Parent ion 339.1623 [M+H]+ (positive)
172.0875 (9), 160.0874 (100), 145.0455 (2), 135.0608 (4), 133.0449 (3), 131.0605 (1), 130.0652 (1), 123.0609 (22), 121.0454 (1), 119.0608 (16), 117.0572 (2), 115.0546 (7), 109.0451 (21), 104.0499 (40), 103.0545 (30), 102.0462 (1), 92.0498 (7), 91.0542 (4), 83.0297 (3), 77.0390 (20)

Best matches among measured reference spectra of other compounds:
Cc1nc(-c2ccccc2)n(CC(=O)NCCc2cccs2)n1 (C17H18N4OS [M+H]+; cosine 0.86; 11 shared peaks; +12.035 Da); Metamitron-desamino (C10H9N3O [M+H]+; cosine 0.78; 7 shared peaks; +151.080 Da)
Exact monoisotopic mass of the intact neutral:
338.1543
Possible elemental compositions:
C19H19FN4O (+2.2 ppm), C16H25F3O2S (+6.8 ppm), C17H29Cl2FO (-8.7 ppm); 48 CHNOPSFCl formulas within 10 ppm
Identify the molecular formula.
C19H19FN4O
Which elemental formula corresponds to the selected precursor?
C19H20FN4O+
Fragment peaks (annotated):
160.0874 C9H10N3+, 123.0609 C8H8F+, 103.0545 C8H7+
Lost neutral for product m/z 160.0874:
C10H10FNO
Anything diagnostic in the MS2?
109.0451 = fluorobenzyl, 91.0542 = benzyl/tropylium, 77.0390 = phenyl
Anyone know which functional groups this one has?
amide; benzene ring; aryl fluoride
Give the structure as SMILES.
Cc1nc(-c2ccccc2)n(CC(=O)NCCc2ccc(F)cc2)n1
MS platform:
Bruker timsTOF Pro 2
Energy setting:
60 eV
CCS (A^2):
180.2
